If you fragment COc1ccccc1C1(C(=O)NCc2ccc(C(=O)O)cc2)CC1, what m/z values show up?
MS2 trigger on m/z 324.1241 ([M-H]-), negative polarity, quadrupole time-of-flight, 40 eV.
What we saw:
"mass/charge","Intensity"
"117.0705","29"
"133.0662","48"
"142.0659","19"
"157.0532","29"
"158.0614","100"
"170.0608","28"
"190.0870","29"
"192.0816","28"
"220.0771","39"
"246.0923","16"
"248.1079","25"
"265.1113","28"
